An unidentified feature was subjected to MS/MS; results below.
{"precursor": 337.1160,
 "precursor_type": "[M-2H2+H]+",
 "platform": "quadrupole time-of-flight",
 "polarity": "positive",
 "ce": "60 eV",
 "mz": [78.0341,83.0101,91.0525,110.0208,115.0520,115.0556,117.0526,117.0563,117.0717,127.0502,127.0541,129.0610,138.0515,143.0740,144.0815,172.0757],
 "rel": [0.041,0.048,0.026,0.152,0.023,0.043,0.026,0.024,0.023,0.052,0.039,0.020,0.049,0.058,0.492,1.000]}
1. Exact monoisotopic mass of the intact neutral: 340.1399
2. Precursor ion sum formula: C17H16F3N2O2+
3. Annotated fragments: 172.0757 C11H10NO+, 138.0515 C5H7F3N+, 110.0208 C3H3F3N+, 83.0101 C2H2F3+, 78.0341 C5H4N+
4. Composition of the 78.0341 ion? C5H4N+
5. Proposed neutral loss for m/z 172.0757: C6H6F3NO
6. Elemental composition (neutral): C17H19F3N2O2
7. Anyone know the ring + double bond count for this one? 8
8. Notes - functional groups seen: lactam, phenol, tertiary amine, benzene ring, trifluoromethyl
9. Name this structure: 3-[4-(4-hydroxyphenyl)-1,2,3,6-tetrahydropyridin-1-yl]-1-(2,2,2-trifluoroethyl)pyrrolidin-2-one
10. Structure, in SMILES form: O=C1C(N2CC=C(c3ccc(O)cc3)CC2)CCN1CC(F)(F)F
